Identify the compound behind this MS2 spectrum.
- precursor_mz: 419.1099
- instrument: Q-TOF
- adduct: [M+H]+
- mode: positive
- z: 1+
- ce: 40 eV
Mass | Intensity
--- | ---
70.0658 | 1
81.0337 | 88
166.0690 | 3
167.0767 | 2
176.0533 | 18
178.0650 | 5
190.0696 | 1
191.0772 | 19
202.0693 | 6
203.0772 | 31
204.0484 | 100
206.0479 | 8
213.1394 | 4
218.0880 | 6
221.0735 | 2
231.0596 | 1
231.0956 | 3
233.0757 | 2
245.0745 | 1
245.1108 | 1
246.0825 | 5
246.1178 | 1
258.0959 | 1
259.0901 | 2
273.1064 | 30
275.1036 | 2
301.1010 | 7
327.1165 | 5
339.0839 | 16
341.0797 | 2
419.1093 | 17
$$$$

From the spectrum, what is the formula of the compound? C20H22N2O4S2. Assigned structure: Cc1cc(C)c2c(C)c(C(=O)N(Cc3ccco3)C3CCS(=O)(=O)C3)sc2n1. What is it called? N-(1,1-dioxo-1lambda6-thiolan-3-yl)-N-[(furan-2-yl)methyl]-3,4,6-trimethylthieno[2,3-b]pyridine-2-carboxamide.
